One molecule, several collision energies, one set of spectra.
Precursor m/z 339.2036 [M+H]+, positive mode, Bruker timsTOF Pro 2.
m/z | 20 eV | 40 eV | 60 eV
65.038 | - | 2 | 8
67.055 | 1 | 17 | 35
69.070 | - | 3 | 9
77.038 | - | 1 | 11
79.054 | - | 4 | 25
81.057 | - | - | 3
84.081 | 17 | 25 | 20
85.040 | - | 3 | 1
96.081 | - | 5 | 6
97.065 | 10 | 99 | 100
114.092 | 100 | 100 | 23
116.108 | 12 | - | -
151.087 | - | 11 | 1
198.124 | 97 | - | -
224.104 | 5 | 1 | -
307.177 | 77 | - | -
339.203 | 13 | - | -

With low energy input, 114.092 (C6H12NO+) is the prominent product ion; with high energy input, 97.065 (C6H9O+) is.
- Can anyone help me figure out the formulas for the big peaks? 307.177 C15H23N4O3+, 198.124 C9H16N3O2+, 151.087 C8H11N2O+, 116.108 C6H14NO+, 114.092 C6H12NO+, 97.065 C6H9O+, 84.081 C5H10N+, 79.054 C6H7+
- Best-fit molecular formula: C16H26N4O4
- Structure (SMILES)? C1CCC1(CNC(=O)NC(c1nc(C)no1)C1CCOCC1)OC
